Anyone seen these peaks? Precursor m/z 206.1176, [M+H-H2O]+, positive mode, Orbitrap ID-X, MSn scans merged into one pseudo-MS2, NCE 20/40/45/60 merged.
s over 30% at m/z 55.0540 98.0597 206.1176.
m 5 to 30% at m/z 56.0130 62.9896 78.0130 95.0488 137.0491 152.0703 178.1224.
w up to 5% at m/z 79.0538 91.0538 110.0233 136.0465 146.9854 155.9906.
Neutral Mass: 223.1208
Candidate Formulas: C12H17NO3 (+0.2 ppm), C10H19F2NS (+1.2 ppm), C7H18ClN5O (+4.0 ppm), C6H18N5O2P (+4.8 ppm), C9H18FNO4 (-4.9 ppm)
Formula: C12H17NO3
Fragments: 178.1224 C11H16NO+, 152.0703 C8H10NO2+, 110.0233 C5H4NO2+, 98.0597 C5H8NO+, 95.0488 C6H7O+, 79.0538 C6H7+, 56.0130 C2H2NO+, 55.0540 C4H7+
Smiles: O=C(O)C1CC=CCC1C(=O)N1CCCC1
